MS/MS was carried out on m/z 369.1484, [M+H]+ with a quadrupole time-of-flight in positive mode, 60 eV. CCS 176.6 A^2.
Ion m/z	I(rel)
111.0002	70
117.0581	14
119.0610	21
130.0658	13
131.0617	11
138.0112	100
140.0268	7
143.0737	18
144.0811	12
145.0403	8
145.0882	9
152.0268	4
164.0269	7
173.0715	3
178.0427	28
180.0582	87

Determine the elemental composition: C20H21ClN4O
Annotated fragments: 180.0582 C10H11ClN+; 138.0112 C7H5ClN+; 111.0002 C6H4Cl+
rdbe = 12
Structure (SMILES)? O=C(CCn1cnc2ccccc21)NC1CCN(c2cccc(Cl)c2)C1
